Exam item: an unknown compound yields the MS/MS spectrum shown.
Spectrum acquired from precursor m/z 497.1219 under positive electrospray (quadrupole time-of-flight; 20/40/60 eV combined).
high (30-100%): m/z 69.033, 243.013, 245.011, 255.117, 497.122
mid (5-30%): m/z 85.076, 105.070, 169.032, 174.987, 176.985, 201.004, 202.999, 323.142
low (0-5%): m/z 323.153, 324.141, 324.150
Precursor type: [M+H]+. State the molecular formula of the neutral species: C21H29BrN4O3S. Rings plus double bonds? 9. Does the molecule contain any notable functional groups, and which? amide; sulfonamide; benzene ring; piperazine; pyrazole; aryl bromide. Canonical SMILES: Cc1ccc(S(=O)(=O)N2CCN(C(=O)CC(C)n3nc(C)c(Br)c3C)CC2)cc1C.
